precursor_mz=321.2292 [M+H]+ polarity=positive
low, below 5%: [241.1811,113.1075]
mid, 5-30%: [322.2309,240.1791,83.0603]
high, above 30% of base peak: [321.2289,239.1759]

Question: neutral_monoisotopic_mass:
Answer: 320.2212
Question: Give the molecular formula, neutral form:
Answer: C17H28N4O2
Question: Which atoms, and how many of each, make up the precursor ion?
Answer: C17H29N4O2+
Question: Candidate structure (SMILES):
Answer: CCN1CCN(C(=O)CC2CCCCO2)CC1c1nccn1C
Question: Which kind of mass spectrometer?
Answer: Bruker timsTOF Pro 2
Question: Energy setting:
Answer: 20 eV
Question: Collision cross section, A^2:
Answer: 170.9
